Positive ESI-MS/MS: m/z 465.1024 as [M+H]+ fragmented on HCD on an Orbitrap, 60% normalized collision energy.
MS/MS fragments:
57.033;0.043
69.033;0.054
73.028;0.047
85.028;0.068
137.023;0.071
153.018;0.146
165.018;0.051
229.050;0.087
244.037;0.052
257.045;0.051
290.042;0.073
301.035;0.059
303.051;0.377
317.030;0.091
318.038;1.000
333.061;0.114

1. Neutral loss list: C5H8O4 (an anhydropentose) to 333.061, C6H10O5 (an anhydrohexose) to 303.051
2. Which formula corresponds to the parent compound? C21H20O12
3. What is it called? quercetin-3'-glucoside
4. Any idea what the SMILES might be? O=c1c(O)c(-c2ccc(O)c(OC3OC(CO)C(O)C(O)C3O)c2)oc2cc(O)cc(O)c12
5. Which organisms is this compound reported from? Gossypium hirsutum, Gossypium arboreum
